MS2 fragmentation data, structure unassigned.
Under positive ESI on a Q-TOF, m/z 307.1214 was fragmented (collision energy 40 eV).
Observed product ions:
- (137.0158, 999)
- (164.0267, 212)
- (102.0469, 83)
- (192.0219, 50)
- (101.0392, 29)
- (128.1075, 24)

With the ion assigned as [M+H]+, the free molecule has mass 307.1214 - 1.0073 = 306.1141.
Note: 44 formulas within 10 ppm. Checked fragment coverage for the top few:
C16H19ClN2O2 +2.0 ppm, 100%
C15H19N2O3P +2.6 ppm, 100%
C14H15FN4O3 +4.3 ppm, 100%
C17H14N4O2 +8.0 ppm, 100%
Spectrum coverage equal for C16H19ClN2O2 and C17H14N4O2. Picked C16H19ClN2O2, +2.0 ppm, RDBE 8.
Diagnostic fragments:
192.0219 C10H7ClNO+, loss of C6H13NO
164.0267 C9H7ClN+, loss of C7H13NO2
These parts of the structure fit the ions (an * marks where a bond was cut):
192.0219 *Cc1coc(-c2cccc(Cl)c2)n1
Best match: CC1CN(Cc2coc(-c3cccc(Cl)c3)n2)CC(C)O1 [C16H19ClN2O2]
